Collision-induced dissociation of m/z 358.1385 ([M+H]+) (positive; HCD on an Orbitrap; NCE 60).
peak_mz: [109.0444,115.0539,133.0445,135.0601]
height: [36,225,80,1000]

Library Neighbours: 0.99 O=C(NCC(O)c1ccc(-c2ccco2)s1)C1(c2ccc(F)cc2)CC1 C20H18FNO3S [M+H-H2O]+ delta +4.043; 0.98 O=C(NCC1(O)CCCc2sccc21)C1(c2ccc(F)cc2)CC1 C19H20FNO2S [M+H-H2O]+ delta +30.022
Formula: C19H20FN3OS
Precursor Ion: C19H21FN3OS+
Fragments: 135.0601 C9H8F+; 133.0445 C9H6F+; 115.0539 C9H7+; 109.0444 C7H6F+
Diagnostic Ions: 109.0444 = fluorobenzyl
Smiles: O=C(N1CC2CN(c3nccs3)CC2C1)C1(c2ccc(F)cc2)CC1
